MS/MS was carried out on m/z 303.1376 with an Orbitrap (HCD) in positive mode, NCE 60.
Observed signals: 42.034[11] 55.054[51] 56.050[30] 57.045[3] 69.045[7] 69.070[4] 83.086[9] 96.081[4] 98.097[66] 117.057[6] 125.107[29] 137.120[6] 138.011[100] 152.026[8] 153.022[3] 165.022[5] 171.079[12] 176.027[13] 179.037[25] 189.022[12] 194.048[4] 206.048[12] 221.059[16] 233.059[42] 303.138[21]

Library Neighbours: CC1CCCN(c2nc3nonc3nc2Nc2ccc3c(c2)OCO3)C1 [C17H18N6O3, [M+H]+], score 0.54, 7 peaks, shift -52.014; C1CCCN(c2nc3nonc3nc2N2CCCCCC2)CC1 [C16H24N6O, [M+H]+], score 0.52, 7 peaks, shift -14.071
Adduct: [M+H]+
Formula: C16H19ClN4
Fragments: 233.059 C11H10ClN4+; 221.059 C10H10ClN4+; 98.097 C6H12N+; 56.050 C3H6N+; 55.054 C4H7+
Smiles: Cc1nnc(-c2cccc(Cl)c2)nc1N1CCC(C)CC1
